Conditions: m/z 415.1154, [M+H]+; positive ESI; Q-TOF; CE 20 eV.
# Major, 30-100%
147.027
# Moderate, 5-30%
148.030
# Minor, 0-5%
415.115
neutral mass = 414.1072
formula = C21H22N2O3S2
fragments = 147.027 C9H7S+
rdbe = 12
smiles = CS(=O)(=O)c1cccc(C(=O)N2CCN(Cc3csc4ccccc34)CC2)c1
